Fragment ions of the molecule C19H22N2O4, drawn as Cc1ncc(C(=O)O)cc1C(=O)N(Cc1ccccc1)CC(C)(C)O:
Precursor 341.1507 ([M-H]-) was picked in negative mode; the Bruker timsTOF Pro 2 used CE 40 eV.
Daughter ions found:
Strong (30-100%)	92.052 [C6H6N-], 146.049 [C8H6N2O-]
Medium (5-30%)	91.056 [C7H7-], 104.051 [C7H6N-], 106.067 [C7H8N-], 132.032, 146.062 [C9H8NO-], 222.081 [C14H10N2O-], 225.104 [C14H13N2O-]
Weak (0-5%)	118.067 [C8H8N-], 136.039 [C7H6NO2-], 148.063, 180.082, 223.088 [C14H11N2O-], 237.103 [C15H13N2O-]
